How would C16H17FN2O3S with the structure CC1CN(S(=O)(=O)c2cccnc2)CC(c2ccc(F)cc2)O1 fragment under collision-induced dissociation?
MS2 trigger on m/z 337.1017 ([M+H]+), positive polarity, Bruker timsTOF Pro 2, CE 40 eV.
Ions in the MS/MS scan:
         #  ProductMz     I(rel)      label
===========================================
         1    68.0497         13     C4H6N+
         2    79.0419         37     C5H5N+
         3    80.0498        100     C5H6N+
         4    95.0367         32
         5    96.0447         61    C5H6NO+
         6   109.0451         66     C7H6F+
         7   123.0242          9    C7H4FO+
         8   123.0607          8     C8H8F+
         9   135.0485         14
        10   136.0565         32    C8H7FN+
        11   137.0637         40
        12   137.0765         13    C9H10F+
        13   144.0122         46
        14   148.0564         12    C9H7FN+
        15   150.0720         40    C9H9FN+
        16   161.0643          8
        17   176.0876         64  C11H11FN+
        18   188.0873         13
        19   192.0831         28
        20   194.0982         96 C11H13FNO+
